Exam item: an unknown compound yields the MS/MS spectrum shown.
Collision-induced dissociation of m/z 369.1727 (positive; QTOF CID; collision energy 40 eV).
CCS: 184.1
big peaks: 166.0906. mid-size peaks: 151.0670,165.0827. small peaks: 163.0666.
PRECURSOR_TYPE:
[M+H]+
Which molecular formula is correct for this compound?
C20H21FN4O2
SMILES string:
Cc1cc(C(=O)N2CCN(C)c3cc(F)ccc32)c2c(C(C)C)noc2n1
